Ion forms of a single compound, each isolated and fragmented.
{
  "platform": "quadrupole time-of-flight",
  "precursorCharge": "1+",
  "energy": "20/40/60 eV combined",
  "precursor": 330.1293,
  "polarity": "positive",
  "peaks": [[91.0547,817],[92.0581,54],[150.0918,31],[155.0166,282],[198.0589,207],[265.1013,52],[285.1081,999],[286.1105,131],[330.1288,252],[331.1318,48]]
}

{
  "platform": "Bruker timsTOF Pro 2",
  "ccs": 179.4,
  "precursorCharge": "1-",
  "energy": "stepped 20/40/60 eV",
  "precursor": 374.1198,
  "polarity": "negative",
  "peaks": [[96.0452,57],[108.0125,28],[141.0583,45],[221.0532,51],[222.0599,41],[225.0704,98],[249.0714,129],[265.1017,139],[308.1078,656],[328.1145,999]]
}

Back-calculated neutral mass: 329.1220 from 330.1293 as [M+H]+, 329.1216 from 374.1198 as [M+HCOO]-.
Question: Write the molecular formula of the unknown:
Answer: C14H20FN3O3S
Question: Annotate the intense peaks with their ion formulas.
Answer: from the [M+HCOO]- precursor, 328.1145 C14H19FN3O3S-; 308.1078 C14H18N3O3S-; 265.1017 C13H17N2O2S-; 225.0704 C10H13N2O2S-; 96.0452 C5H6NO-
Question: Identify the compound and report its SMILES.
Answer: CN(C)S(=O)(=O)c1cccc(CN2CC(F)CC2C(N)=O)c1
Question: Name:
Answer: (2S,4R)-1-{[3-(dimethylsulfamoyl)phenyl]methyl}-4-fluoropyrrolidine-2-carboxamide
